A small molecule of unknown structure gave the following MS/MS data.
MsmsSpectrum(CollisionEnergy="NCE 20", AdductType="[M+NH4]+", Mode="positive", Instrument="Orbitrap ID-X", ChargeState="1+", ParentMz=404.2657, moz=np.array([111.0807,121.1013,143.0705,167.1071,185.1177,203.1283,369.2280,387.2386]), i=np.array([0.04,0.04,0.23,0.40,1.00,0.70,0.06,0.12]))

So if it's [M+NH4]+, the molecule itself is 404.2657 - 18.0338 = 386.2319 Da.
At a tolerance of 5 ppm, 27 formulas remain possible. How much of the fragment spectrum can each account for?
C18H31FN4O4 -2.7 ppm, 93%
C20H34O7 +3.7 ppm, 98%
C19H35N2O4P -4.1 ppm, 93%
On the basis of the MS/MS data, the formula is C20H34O7 (+3.7 ppm; 4 rings and double bonds).
Interpretation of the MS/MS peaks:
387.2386 C20H35O7+, loss of ammonia from the adduct (H3N)
369.2280 C20H33O6+, loss of H5NO
203.1283 C10H19O4+, loss of C10H19NO3
185.1177 C10H17O3+, loss of C10H21NO4
167.1071 C10H15O2+, loss of C10H23NO5
143.0705 C7H11O3+, loss of C13H27NO4
111.0807 C7H11O+, loss of C13H27NO6
Fragment-to-structure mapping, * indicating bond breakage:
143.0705 *C1CCC(C(C)C(=O)O)O1
Ontology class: Dicarboxylic acids and derivatives
Best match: CC(O)CC1CCC(C(C)C(=O)OC(C)CC2CCC(C(C)C(=O)O)O2)O1 [C20H34O7]
